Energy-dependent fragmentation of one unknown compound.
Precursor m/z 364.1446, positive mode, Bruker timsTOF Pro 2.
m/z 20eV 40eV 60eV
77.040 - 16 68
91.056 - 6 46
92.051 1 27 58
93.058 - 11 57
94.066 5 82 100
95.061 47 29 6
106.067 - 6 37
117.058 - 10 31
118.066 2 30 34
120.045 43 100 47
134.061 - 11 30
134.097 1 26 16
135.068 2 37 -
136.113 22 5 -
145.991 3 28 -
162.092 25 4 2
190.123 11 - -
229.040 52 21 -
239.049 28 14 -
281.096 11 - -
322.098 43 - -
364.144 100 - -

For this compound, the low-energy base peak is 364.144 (C16H22N5O3S+) and the high-energy base peak is 94.066 (C6H8N+).
Give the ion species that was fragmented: [M+H]+
Label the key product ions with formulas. 322.098 C13H16N5O3S+; 162.092 C10H12NO+; 136.113 C9H14N+; 134.097 C9H12N+; 134.061 C8H8NO+; 120.045 C7H6NO+; 118.066 C8H8N+; 117.058 C8H7N+
From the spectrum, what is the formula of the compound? C16H21N5O3S
What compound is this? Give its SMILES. CC(C)N(C(=O)CS(=O)(=O)Cc1nnnn1C1CC1)c1ccccc1
